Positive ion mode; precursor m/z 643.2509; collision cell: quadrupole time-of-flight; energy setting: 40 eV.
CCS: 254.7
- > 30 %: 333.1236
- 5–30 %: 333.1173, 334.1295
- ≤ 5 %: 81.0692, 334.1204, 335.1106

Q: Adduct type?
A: [2M+Na]+
Q: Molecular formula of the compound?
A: C18H18N2O3
Q: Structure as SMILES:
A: Cc1cc(C)cc(OCCOc2ccc(-c3nnco3)cc2)c1
